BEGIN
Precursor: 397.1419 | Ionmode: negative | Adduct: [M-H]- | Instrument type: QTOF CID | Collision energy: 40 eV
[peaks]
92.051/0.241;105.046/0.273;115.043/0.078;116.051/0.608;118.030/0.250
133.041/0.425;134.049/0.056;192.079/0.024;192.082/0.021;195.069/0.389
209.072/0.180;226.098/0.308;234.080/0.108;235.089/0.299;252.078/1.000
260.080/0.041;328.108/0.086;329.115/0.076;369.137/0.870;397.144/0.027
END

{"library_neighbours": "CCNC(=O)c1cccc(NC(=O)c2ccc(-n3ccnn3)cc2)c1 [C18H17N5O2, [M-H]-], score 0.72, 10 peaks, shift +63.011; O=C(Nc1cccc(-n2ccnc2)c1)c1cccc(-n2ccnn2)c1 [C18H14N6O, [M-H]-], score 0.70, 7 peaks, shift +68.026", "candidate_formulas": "C22H18N6O2 (+0.1 ppm), C16H24Cl2N8 (-2.3 ppm), C16H28FO8P (-3.5 ppm), C19H21F3N2O4 (+9.6 ppm); 144 CHNOPSFCl formulas within 10 ppm", "formula": "C22H18N6O2", "groups": "amide, benzene ring, pyridine", "smiles": "O=C(NCc1ccncc1)c1ccc(NC(=O)c2cccc(-n3ccnn3)c2)cc1"}
